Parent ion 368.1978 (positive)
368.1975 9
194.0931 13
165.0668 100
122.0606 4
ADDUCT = [M+H]+
CANDIDATE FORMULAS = C21H25N3O3 (+2.5 ppm), C11H26ClF4N7 (+8.4 ppm), C15H30ClN3O5 (+8.5 ppm); 47 CHNOPSFCl formulas within 10 ppm
FORMULA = C21H25N3O3
FRAGMENTS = 194.0931 C9H12N3O2+; 165.0668 C8H9N2O2+; 122.0606 C7H8NO+
GROUPS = methoxy; urea; benzene ring; pyridine
SMILES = COc1cccc(CNC(=O)N2CC3(CCOCC3)C2c2ccccc2)n1
INSTRUMENT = Bruker timsTOF Pro 2
COLLISION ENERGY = 20 eV
CCS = 190.6
